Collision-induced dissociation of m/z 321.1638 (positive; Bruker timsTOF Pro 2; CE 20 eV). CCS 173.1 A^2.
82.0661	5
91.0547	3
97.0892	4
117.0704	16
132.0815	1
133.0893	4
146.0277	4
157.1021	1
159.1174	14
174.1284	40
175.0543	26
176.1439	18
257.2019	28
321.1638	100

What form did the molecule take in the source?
[M+H]+
Deduce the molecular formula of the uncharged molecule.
C17H24N2O2S
Major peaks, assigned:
176.1439 C12H18N+; 174.1284 C12H16N+; 159.1174 C12H15+; 146.0277 C5H8NO2S+; 133.0893 C9H11N+; 117.0704 C9H9+; 97.0892 C6H11N+; 82.0661 C5H8N+
Neutral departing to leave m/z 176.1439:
C5H7NO2S
What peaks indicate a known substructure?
91.0547 = benzyl/tropylium
Rings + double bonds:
7
Predicted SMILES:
CC1CN(S(=O)(=O)CCCCC#N)CCC1c1ccccc1
